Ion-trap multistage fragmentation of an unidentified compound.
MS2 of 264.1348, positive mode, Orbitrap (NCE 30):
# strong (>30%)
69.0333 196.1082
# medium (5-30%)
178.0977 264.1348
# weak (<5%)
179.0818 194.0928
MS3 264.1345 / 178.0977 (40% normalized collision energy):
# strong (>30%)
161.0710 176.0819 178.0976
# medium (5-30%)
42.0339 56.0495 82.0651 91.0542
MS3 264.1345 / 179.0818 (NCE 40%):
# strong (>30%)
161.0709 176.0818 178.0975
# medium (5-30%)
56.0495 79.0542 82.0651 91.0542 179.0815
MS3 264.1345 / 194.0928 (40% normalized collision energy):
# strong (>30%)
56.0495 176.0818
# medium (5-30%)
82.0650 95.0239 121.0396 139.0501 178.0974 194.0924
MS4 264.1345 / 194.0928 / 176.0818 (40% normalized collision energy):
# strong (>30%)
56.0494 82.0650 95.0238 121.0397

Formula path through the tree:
C13H18N3O3+, minus C4H6O2 gives C9H12N3O+
C13H18N3O3+, minus C4H7NO gives C9H11N2O2+
C13H18N3O3+, minus C4H6O gives C9H12N3O2+, minus H2O gives C9H10N3O+
{"adduct": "[M+H]+", "formula": "C13H17N3O3", "smiles": "O=C(O)c1cc(C2CCN(C(=O)C3CC3)CC2)[nH]n1"}
